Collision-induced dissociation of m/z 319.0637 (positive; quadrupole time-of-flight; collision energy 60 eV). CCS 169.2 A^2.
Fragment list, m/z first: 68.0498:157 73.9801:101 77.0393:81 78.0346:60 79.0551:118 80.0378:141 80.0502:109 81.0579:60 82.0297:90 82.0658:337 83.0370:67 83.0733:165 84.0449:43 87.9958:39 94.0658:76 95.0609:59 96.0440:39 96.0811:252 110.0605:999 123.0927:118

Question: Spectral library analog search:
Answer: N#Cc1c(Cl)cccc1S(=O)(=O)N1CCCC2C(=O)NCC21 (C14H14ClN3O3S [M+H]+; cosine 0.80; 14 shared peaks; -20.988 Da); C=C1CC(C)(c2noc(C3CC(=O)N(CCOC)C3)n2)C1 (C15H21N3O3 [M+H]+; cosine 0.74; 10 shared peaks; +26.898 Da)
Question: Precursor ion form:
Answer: [M+H]+
Question: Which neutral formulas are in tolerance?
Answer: C11H15ClN4O3S (+3.4 ppm), C12H5F3N8 (-7.9 ppm), C12H10N6O3S (+9.2 ppm); 81 CHNOPSFCl formulas within 10 ppm
Question: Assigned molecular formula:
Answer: C11H15ClN4O3S
Question: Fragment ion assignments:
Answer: 110.0605 C6H8NO+; 96.0811 C6H10N+; 83.0733 C5H9N+; 82.0658 C5H8N+; 68.0498 C4H6N+
Question: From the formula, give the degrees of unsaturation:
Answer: 6
Question: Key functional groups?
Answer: lactam; sulfonamide; piperidine; pyrazole; aryl chloride
Question: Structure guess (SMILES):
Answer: Cn1ncc(Cl)c1S(=O)(=O)N1CCCC2C(=O)NCC21
